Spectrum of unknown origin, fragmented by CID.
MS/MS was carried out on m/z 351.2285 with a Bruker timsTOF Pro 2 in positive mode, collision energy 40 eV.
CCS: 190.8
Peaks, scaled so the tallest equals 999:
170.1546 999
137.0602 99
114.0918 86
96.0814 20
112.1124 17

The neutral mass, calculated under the [M+H]+ assumption, is 351.2285 - 1.0073 = 350.2212 Da.
Formula: C19H30N2O4, +1.9 ppm, RDBE 6 (one of 26 candidates at 10 ppm).
Explained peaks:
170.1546 C10H20NO+, loss of C9H11NO3
137.0602 C8H9O2+, loss of C11H22N2O2
114.0918 C6H12NO+, loss of C13H19NO3
Fragment-to-structure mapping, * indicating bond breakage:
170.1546 *C(C(C)C)N1CC(C)OC(C)C1
137.0602 *Cc1ccc(OC)c(O)c1
114.0918 *N1CC(C)OC(C)C1
Note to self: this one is COc1ccc(CNC(=O)C(C(C)C)N2CC(C)OC(C)C2)cc1O, C19H30N2O4.
